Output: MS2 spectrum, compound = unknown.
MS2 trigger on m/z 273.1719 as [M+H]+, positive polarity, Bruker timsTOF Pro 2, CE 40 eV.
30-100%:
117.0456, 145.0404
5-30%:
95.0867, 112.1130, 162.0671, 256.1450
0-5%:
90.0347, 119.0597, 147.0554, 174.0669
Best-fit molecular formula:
C15H20N4O
Suggested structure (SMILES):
CC1CCCN(C(=O)c2ccc3nccn3c2)C1CN
State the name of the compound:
1-(1-{imidazo[1,2-a]pyridine-6-carbonyl}-3-methylpiperidin-2-yl)methanamine
